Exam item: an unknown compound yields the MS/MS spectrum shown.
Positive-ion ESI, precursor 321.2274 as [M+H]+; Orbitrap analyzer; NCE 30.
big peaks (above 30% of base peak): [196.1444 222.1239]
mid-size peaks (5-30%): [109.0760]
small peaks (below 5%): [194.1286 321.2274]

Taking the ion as [M+H]+, the neutral mass is 321.2274 - 1.0073 = 320.2201 Da.
5 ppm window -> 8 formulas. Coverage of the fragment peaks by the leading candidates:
C12H29ClN8 -0.8 ppm, 31%
C10H25FN10O +1.4 ppm, 69%
C17H28N4O2 -3.4 ppm, 100%
C13H24N10 +4.9 ppm, 4%
The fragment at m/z 222.1239 argues against C10H25FN10O, since only C17H28N4O2 gives a fit, namely C11H16N3O2+.
The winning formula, C17H28N4O2, shows a -3.4 ppm deviation and RDBE 6.
Fragment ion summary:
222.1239 C11H16N3O2+, loss of C6H13N
196.1444 C10H18N3O+, loss of C7H11NO
109.0760 C6H9N2+, loss of C11H20N2O2
Candidate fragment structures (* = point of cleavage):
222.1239 *C(=O)N1CCC(c2nnc(C(C)C)o2)CC1
196.1444 *N1CCC(c2nnc(C(C)C)o2)CC1
Assigned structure n1nc(C(C)C)oc1C1CCN(C(=O)NC2CCCCC2)CC1; molecular formula C17H28N4O2.
